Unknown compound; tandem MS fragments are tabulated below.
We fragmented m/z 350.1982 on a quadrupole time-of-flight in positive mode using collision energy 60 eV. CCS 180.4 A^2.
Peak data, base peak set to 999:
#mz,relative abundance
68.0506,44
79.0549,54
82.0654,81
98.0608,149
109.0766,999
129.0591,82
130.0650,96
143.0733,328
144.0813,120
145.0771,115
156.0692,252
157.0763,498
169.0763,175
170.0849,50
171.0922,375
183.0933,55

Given [M+H]+, one obtains M = 350.1982 - 1.0073 = 349.1909 Da.
Exam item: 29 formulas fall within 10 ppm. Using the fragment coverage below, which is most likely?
C17H24FN5O2 -1.4 ppm, 100%
C20H23N5O +1.9 ppm, 100%
C18H28N3O2P -2.8 ppm, 100%
C19H28ClN3O -3.3 ppm, 93%
C17H27N5OS -7.8 ppm, 100%
Rather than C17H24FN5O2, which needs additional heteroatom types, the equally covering C20H23N5O is selected (+1.9 ppm, RDBE 12).
The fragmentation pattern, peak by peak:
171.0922 C11H11N2+, loss of C9H13N3O
169.0763 C11H9N2+, loss of C9H15N3O
157.0763 C10H9N2+, loss of C10H15N3O
156.0692 C10H8N2+, loss of C10H16N3O
109.0766 C6H9N2+, loss of C14H15N3O
Bond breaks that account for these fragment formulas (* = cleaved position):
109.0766 *Cn1nc(C)cc1C
Verdict: c1ccc2c(N3CCN(C(=O)Cn4nc(C)cc4C)CC3)ccnc2c1 (formula C20H23N5O).
